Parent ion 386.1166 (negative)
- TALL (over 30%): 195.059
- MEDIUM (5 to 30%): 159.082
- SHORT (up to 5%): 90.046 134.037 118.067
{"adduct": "[M-H]-", "candidate_formulas": "C12H24ClFN5O4P (+0.1 ppm), C14H21F4N3O3S (-0.3 ppm), C21H22ClNO4 (+0.4 ppm); 127 CHNOPSFCl formulas within 10 ppm", "formula": "C21H22ClNO4", "rdbe": "11", "smiles": "CN(Cc1ccc(C(=O)O)cc1)C(=O)C1(c2cccc(Cl)c2)CCOCC1", "instrument": "Bruker timsTOF Pro 2", "collision_energy": "60 eV", "ccs": "202.8"}
